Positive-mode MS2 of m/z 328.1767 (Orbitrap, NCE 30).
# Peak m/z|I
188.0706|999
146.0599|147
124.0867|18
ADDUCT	[M+H]+
CANDIDATE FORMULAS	C17H21N5O2 (-0.3 ppm), C11H27Cl2N7 (-3.3 ppm), C16H25NO6 (+3.8 ppm); 14 CHNOPSFCl formulas within 5 ppm
FORMULA	C17H21N5O2
RDBE	10
GROUPS	amide; benzene ring
SMILES	CCc1nc(C(C)NC(=O)c2ccc3c(c2)CCN3C(C)=O)n[nH]1
